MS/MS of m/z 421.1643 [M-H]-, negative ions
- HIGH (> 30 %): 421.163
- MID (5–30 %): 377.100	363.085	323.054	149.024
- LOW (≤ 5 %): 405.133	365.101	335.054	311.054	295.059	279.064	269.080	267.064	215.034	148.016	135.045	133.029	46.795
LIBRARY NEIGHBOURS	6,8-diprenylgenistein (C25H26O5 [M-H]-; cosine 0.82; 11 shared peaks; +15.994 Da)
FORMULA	C25H26O6
FRAGMENTS	405.133 C24H21O6-, 365.101 C21H17O6-, 311.054 C17H11O6-, 279.064 C17H11O4-, 267.064 C16H11O4-
NP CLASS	Shikimates and Phenylpropanoids; Isoflavonoids; Isoflavones
SMILES	CC(C)=CCc1c(O)c(CC=C(C)C)c2occ(-c3ccc(O)c(O)c3)c(=O)c2c1O
NAME	6,8-Diprenylorobol
MAIN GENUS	Millettia
INSTRUMENT	Orbitrap ID-X
COLLISION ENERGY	merged NCE 20/60
